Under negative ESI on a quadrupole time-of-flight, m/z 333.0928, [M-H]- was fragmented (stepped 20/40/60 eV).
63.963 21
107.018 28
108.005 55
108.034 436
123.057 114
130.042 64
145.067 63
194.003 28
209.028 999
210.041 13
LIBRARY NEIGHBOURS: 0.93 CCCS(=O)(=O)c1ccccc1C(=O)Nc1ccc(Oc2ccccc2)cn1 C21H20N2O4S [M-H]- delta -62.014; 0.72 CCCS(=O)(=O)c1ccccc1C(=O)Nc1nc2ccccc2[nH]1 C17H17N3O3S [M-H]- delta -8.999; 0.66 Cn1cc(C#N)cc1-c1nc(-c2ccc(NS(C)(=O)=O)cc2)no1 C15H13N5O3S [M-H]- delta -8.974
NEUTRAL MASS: 334.0987
CANDIDATE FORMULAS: C16H18N2O4S (+4.0 ppm), C16H18F4OS (-4.1 ppm), C12H22Cl2F2N2O2 (-7.7 ppm), C11H23ClO9 (-8.9 ppm); 88 CHNOPSFCl formulas within 10 ppm
FORMULA: C16H18N2O4S
SMILES: CCCS(=O)(=O)c1ccccc1C(=O)Nc1ccc(OC)nc1
